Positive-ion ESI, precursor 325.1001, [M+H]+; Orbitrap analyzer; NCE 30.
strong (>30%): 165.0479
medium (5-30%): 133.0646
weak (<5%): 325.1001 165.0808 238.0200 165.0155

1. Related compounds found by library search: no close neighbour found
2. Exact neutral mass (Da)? 324.0932
3. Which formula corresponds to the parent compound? C18H16N2O2S
4. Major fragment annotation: 165.0479 C8H9N2S+, 133.0646 C9H9O+
5. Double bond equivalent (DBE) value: 12
6. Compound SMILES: n1c(NC(=O)Cc2ccc3c(c2)CCO3)sc2cc(C)ccc12
